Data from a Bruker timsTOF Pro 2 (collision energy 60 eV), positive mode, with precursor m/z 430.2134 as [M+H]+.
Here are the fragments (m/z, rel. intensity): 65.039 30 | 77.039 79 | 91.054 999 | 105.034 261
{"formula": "C26H27N3O3", "fragments": "105.034 C7H5O+, 91.054 C7H7+, 77.039 C6H5+", "rdbe": "15", "groups": "amide, benzene ring, pyridine, piperidine", "smiles": "CC1(C(=O)Nc2ccc(=O)n(Cc3ccccc3)c2)CCCN(C(=O)c2ccccc2)C1", "name": "1-benzoyl-N-(1-benzyl-6-oxo-1,6-dihydropyridin-3-yl)-3-methylpiperidine-3-carboxamide"}
